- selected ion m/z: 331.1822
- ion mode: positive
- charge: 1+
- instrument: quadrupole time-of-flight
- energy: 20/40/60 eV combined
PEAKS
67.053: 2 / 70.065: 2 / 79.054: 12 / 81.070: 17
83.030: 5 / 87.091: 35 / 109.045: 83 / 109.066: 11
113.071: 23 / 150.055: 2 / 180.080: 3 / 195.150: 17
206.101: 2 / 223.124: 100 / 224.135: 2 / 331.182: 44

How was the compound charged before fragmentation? [M+H-H2O]+
State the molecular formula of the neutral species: C19H25FN2O3
Putative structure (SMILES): C1CN(C(=O)CC2(O)CCCC2)CCN1C(=O)Cc1cccc(F)c1
